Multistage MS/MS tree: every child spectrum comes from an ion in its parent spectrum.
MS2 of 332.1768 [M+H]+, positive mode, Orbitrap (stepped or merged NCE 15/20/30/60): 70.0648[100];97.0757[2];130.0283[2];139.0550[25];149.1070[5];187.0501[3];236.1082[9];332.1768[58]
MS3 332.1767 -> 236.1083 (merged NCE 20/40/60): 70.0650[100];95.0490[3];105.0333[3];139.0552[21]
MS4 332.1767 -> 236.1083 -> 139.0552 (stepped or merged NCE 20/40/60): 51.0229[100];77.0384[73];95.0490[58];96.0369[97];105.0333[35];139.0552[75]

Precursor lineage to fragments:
C18H23FN3O2+ -(C5H8N2)-> C13H15FNO2+ -(C5H7NO)-> C8H8FO+
FORMULA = C18H22FN3O2
SMILES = COc1ccc(CC(=O)N2CCCC2c2c(C)n[nH]c2C)cc1F
NAME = 1-[2-(3,5-dimethyl-1H-pyrazol-4-yl)pyrrolidin-1-yl]-2-(3-fluoro-4-methoxyphenyl)ethan-1-one
